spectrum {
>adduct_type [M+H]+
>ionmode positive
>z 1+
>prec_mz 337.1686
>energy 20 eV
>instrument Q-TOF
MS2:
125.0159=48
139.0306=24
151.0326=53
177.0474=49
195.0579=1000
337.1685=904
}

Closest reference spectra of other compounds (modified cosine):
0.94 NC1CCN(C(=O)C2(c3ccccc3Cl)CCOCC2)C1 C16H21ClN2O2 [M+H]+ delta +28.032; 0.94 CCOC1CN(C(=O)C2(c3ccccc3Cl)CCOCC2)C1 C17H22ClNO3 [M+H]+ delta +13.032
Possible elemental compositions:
C15H28O6S (+2.0 ppm), C18H25ClN2O2 (+2.6 ppm), C16H29FO2S2 (+6.0 ppm), C11H19F3N8O (-6.2 ppm), C19H28OS2 (+9.4 ppm); 45 CHNOPSFCl formulas within 10 ppm
Best-fit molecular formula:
C18H25ClN2O2
What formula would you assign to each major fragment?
195.0579 C11H12ClO+, 177.0474 C11H10Cl+, 151.0326 C9H8Cl+, 125.0159 C7H6Cl+
What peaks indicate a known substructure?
125.0159 = chlorobenzyl
In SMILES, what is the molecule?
CNC1CCN(C(=O)C2(c3ccccc3Cl)CCOCC2)CC1
